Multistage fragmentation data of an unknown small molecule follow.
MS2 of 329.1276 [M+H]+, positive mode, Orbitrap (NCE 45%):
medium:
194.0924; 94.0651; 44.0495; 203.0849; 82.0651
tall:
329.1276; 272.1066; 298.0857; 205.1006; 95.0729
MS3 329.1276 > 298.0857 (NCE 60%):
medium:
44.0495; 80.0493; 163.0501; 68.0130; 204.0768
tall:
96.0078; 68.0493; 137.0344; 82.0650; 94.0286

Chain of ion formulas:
C13H21N4O4S+ -(CH5N)-> C12H16N3O4S+
1. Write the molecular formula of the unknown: C13H20N4O4S
2. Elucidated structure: CCS(=O)(=O)N1CC2CN(c3cc(=O)n(C)c(=O)[nH]3)CC2C1
